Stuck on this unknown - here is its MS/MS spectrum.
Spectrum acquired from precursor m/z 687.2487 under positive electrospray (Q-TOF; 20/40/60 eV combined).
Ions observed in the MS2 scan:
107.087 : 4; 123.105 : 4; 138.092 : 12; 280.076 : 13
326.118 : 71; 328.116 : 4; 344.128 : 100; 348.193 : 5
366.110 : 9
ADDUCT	[2M+H]+
FORMULA	C14H21N3O5S
SMILES	CCOC(=O)c1cn[nH]c1S(=O)(=O)N1CCC2CCC(O)C1C2
